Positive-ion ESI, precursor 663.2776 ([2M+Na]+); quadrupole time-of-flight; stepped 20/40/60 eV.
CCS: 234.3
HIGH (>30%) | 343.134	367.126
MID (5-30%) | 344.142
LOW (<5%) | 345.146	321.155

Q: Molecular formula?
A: C16H18F2N4O
